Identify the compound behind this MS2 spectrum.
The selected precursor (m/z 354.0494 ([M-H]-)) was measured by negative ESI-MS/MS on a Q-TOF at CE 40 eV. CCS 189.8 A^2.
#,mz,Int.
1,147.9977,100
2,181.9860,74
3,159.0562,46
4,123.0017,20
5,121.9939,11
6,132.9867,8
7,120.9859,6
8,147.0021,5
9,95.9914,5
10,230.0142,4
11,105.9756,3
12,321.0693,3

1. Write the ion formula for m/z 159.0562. C9H7N2O-
2. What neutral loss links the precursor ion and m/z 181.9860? C10H8N2O
3. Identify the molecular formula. C16H13N5OS2
4. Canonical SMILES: Cc1cccc(-c2nc(CSc3nc(N)c4ccsc4n3)no2)c1
